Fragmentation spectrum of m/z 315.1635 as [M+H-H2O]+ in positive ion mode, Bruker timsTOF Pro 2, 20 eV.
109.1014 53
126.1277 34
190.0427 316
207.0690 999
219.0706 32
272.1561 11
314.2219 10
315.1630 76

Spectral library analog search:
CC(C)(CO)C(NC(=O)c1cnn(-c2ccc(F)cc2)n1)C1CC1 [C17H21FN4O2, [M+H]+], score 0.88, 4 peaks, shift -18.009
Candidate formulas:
C14H22F2N4O3 (+2.4 ppm), C19H25ClN2O (+3.8 ppm), C10H21FN10S (+3.8 ppm); 37 CHNOPSFCl formulas within 10 ppm
Give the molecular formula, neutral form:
C14H22F2N4O3
What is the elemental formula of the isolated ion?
C14H21F2N4O2+
Notes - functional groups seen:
alcohol; urea; pyrazole
2D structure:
Cn1nc(NC(=O)NCC2(O)CCCCCC2)cc1OC(F)F
Known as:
3-[5-(difluoromethoxy)-1-methyl-1H-pyrazol-3-yl]-1-[(1-hydroxycycloheptyl)methyl]urea
